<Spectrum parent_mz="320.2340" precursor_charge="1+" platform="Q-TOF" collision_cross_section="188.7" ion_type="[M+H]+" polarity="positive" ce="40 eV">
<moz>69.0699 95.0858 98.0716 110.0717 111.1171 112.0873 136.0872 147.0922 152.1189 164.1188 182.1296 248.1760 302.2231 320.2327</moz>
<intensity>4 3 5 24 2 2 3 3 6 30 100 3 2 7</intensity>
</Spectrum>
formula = C18H29N3O2
smiles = CC1CCCC(CC(=O)Nc2cc(C3CCCOC3)nn2C)C1
